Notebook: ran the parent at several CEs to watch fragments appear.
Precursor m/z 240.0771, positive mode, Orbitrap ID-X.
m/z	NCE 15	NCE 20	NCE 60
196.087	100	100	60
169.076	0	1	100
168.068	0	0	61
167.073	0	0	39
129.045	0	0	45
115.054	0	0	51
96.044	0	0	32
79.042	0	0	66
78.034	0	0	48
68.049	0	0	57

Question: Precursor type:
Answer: [M+H]+
Question: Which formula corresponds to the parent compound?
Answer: C13H9N3O2
Question: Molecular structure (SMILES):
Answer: O=C(O)c1ncccc1-n1ncc2ccccc21
